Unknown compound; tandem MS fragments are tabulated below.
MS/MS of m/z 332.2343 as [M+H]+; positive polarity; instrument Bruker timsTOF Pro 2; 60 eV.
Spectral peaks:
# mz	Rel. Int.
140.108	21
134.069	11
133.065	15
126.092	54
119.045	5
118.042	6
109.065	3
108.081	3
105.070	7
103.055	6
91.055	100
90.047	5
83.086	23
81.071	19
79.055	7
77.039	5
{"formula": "C19H29N3O2", "smiles": "CNC(=O)C1CCC(NC(=O)NC(c2ccccc2)C(C)C)CC1"}
